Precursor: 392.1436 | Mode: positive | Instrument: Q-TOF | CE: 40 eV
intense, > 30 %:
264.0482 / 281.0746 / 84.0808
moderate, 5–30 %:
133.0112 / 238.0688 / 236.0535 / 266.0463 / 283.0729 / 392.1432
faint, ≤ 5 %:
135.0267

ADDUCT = [M+H]+
NEUTRAL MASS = 391.1354
PRECURSOR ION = C22H22N3O2S+
FRAGMENTS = 281.0746 C16H13N2OS+, 264.0482 C16H10NOS+, 238.0688 C15H12NS+, 236.0535 C15H10NS+, 84.0808 C5H10N+
FORMULA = C22H21N3O2S
RDBE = 14
GROUPS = amide, lactam, benzene ring, thiazole
SMILES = O=C(NC1CCCCNC1=O)c1sc(-c2ccccc2)nc1-c1ccccc1
